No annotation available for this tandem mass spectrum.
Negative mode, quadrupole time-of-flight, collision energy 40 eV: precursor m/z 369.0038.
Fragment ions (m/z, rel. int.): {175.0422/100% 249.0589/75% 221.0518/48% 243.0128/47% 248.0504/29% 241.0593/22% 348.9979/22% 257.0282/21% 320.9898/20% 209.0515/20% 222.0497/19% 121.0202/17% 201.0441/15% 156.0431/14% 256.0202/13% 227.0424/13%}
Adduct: [M-H]-
Neutral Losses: FH (hydrogen fluoride) to 348.9979
Formula: C14H9ClF2N4O2S
Smiles: O=S(=O)(Nc1cc(-c2nc[nH]n2)ccc1F)c1c(F)cccc1Cl
